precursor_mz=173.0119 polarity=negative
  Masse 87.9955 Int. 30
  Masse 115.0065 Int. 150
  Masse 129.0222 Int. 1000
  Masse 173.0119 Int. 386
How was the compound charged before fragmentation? [M-H]-. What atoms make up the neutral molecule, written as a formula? C6H7ClN2O2. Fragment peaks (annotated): 129.0222 C5H6ClN2-, 115.0065 C4H4ClN2-. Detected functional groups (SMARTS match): carboxylic acid; pyrazole; aryl chloride. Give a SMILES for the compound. Cc1nn(CC(=O)O)cc1Cl. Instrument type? Orbitrap ID-X. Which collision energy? 20% (normalized).
